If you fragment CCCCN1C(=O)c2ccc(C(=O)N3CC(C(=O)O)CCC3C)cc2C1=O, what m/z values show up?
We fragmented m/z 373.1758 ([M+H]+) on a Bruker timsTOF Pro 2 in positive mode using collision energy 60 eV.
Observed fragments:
mz: 103.018,160.039,75.023,159.032,230.081,174.021,132.045,202.086,146.024,173.047,147.031
Abundance: 1000,250,250,199,127,110,86,82,72,58,54
label: C7H3O+,C9H6NO2+,C6H3+,C9H5NO2+,C13H12NO3+,-,C8H6NO+,C12H12NO2+,C8H4NO2+,-,C8H5NO2+
